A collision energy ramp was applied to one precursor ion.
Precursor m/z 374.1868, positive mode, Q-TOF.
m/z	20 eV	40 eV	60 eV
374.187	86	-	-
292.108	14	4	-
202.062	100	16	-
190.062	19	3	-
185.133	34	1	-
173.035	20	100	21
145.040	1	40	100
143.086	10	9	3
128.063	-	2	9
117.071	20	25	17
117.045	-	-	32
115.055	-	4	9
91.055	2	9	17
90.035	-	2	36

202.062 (C10H8N3O2+) dominates at low energy and 145.040 (C8H5N2O+) at high energy.
ADDUCT	[M+H]+
FRAGMENTS	292.108 C17H14N3O2+; 202.062 C10H8N3O2+; 190.062 C9H8N3O2+; 185.133 C14H17+; 173.035 C9H5N2O2+; 145.040 C8H5N2O+; 143.086 C11H11+; 117.071 C9H9+
FORMULA	C23H23N3O2
SMILES	O=C(c1n[nH]c(=O)c2ccccc12)N1CC(c2ccccc2)C2CCCCC21
NAME	4-(3-phenyl-octahydro-1H-indole-1-carbonyl)-1,2-dihydrophthalazin-1-one
